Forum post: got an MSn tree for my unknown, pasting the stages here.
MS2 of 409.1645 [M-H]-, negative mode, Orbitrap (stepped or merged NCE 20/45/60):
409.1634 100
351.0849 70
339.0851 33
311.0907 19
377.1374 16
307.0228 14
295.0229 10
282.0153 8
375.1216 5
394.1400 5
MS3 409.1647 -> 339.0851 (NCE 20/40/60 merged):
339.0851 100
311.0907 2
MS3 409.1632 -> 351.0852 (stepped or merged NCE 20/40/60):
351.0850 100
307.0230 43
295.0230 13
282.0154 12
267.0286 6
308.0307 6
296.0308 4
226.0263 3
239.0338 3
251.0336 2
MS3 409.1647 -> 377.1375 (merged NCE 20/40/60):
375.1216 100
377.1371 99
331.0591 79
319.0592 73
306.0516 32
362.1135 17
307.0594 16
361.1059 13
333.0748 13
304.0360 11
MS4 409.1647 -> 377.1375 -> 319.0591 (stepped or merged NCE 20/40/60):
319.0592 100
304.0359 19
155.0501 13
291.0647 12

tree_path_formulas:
C24H25O6- -(C5H10)-> C19H15O6-
C24H25O6- -(C4H10)-> C20H15O6-
C24H25O6- -(CH4O)-> C23H21O5- -(C4H10)-> C19H11O5-
formula: C24H26O6
np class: Shikimates and Phenylpropanoids; Xanthones
smiles: COc1c(O)cc2c(=O)c3c(O)cc(O)c(CC=C(C)C)c3oc2c1CC=C(C)C
name: Cratoxyarborenone E
main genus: Cratoxylum
